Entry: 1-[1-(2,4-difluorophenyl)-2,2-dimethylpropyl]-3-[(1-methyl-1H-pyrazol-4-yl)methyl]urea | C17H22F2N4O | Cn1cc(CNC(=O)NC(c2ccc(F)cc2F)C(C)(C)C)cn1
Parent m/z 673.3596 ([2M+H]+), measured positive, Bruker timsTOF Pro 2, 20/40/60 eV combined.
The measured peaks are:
Intense, 30-100%: 337.183 / 83.060
Moderate, 5-30%: 138.064
Faint, 0-5%: 95.060
Ion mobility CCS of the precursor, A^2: 254.0
